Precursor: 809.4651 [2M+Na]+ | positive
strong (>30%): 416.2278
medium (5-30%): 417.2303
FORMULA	C19H31N5O4
INSTRUMENT	Bruker timsTOF Pro 2
COLLISION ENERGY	20 eV
CCS	286.3
